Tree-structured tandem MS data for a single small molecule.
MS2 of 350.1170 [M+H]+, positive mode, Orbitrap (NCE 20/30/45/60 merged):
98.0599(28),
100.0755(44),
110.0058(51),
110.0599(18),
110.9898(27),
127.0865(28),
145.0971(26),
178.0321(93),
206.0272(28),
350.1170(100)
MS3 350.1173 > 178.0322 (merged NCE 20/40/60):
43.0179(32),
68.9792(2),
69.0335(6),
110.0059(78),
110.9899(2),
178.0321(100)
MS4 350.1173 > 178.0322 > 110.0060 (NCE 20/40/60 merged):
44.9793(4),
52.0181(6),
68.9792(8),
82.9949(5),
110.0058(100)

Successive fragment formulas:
C16H20N3O4S+ -(C7H12N2O3)-> C9H8NOS+
1. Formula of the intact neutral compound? C16H19N3O4S
2. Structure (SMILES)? C1CC(O)(C(N)=O)CCN1C(=O)Cc1nc(-c2cccs2)oc1C
